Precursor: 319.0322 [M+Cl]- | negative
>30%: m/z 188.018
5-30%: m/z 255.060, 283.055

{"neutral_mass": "284.0631", "formula": "C12H13FN2O3S", "precursor_ion": "C12H13ClFN2O3S-", "fragments": "283.055 C12H12FN2O3S-, 255.060 C11H12FN2O2S-", "smiles": "Cc1c(F)cccc1S(=O)(=O)NCCc1cnoc1", "instrument": "Orbitrap ID-X", "collision_energy": "NCE 20%"}
